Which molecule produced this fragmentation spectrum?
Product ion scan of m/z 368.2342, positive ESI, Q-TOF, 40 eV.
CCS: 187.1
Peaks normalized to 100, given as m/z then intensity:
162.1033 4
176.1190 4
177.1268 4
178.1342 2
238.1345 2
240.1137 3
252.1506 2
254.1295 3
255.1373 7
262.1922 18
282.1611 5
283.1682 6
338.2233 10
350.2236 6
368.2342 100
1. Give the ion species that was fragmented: [M+H]+
2. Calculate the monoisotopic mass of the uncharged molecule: 367.2260
3. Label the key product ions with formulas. 350.2236 C22H28N3O+, 338.2233 C21H28N3O+, 282.1611 C17H20N3O+, 262.1922 C15H24N3O+, 162.1033 C9H12N3+
4. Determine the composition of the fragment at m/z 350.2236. C22H28N3O+
5. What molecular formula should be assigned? C22H29N3O2
6. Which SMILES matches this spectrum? c1ccc(C2OCCC2c2nnc3n2CCCCC3C2CCOCC2)cc1
